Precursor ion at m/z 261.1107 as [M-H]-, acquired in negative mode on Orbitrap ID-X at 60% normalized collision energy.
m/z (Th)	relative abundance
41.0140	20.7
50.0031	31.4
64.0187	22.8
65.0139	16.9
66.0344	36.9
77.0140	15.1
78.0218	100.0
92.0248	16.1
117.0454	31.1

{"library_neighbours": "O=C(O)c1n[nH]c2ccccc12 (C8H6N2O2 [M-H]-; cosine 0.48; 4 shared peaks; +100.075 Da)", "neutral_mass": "262.1178", "candidate_formulas": "C11H14N6O2 (+0.6 ppm), C11H22N2OS2 (+2.4 ppm), C8H15FN6O3 (-3.8 ppm), C16H19FS (-4.5 ppm); 9 CHNOPSFCl formulas within 5 ppm", "formula": "C11H14N6O2", "precursor_ion": "C11H13N6O2-", "fragments": "66.0344 C4H4N-", "smiles": "n1nnn2nc(N3CCCC(CC(=O)O)C3)ccc12"}
